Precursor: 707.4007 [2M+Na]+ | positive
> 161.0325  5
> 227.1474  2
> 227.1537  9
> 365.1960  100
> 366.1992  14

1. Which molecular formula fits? C19H26N4O2
2. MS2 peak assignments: 161.0325 C6H6N2NaO2+
3. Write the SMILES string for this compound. Cc1cc(CNC(=O)N2CCN(Cc3ccccc3)C(C)(C)C2)on1
4. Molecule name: 4-benzyl-3,3-dimethyl-N-[(3-methyl-1,2-oxazol-5-yl)methyl]piperazine-1-carboxamide
5. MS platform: Bruker timsTOF Pro 2
6. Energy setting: 40 eV
7. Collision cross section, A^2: 274.9
